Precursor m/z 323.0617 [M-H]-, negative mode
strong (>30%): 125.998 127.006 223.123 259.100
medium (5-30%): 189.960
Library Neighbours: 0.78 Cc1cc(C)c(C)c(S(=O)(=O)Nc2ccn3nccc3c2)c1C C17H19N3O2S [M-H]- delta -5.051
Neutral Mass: 324.0699
Formula: C15H17ClN2O2S
Smiles: Cc1cc(C)c(C)c(S(=O)(=O)Nc2ccc(Cl)cn2)c1C
Instrument: Orbitrap ID-X
Collision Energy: 45% (normalized)
